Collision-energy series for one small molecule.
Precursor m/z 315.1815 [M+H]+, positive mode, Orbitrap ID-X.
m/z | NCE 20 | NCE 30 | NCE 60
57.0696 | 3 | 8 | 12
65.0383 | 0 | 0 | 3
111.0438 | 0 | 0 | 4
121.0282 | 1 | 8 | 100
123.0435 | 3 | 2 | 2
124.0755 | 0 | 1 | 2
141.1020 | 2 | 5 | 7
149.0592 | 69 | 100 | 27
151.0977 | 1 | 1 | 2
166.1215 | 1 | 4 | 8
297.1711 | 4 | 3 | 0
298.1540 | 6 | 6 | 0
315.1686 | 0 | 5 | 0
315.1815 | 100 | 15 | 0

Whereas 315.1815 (C17H23N4O2+) is the most intense fragment under gentle conditions, 121.0282 (C7H5O2+) prevails under harsh ones.
fragments: 149.0592 C9H9O2+, 121.0282 C7H5O2+
formula: C17H22N4O2
smiles: CCOc1ccc(C(=O)NCc2cc(C)nc(N(C)C)n2)cc1
